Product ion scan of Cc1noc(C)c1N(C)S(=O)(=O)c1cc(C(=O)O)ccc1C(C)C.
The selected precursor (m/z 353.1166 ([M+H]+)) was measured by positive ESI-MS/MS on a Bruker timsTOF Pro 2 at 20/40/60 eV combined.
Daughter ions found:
mid [5-30%]	77.039 [C6H5+],83.061 [C4H7N2+],103.055 [C8H7+],131.050 [C9H7O+],134.019 [C8H6S+],137.042 [C8H9S+],147.027 [C9H7S+],149.042 [C9H9S+],211.043 [C10H11O3S+],335.106 [C16H19N2O4S+],353.117 [C16H21N2O5S+]
high [>30%]	91.055 [C7H7+],107.049,125.071 [C6H9N2O+],126.079 [C6H10N2O+],135.036,191.017 [C10H7O2S+],192.024 [C10H8O2S+],209.027 [C10H9O3S+],227.038 [C10H11O4S+]
CCS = 179.1
